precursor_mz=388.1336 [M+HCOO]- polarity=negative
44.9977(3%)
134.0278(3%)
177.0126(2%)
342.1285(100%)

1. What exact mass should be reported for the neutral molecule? 343.1354
2. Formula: C18H21N3O2S
3. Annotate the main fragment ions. 342.1285 C18H20N3O2S-
4. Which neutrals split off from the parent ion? CH2O2 (formic acid from the adduct) to 342.1285
5. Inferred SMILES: O=C(NC1CC(=O)N(C2CCCCC2)C1)c1cnc2ccsc2c1
6. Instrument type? Orbitrap ID-X
7. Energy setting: NCE 20%
